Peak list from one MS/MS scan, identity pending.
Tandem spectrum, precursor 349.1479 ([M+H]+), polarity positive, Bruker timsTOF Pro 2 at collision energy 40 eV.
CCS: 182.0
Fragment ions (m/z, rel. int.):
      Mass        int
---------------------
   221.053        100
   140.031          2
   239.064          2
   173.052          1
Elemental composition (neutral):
C17H18F2N4O2
Groups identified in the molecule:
amide; benzene ring; pyrazole; aryl fluoride
Enter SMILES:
Cc1cn(-c2c(F)cccc2F)nc1C(=O)NC1CCC(C(N)=O)C1
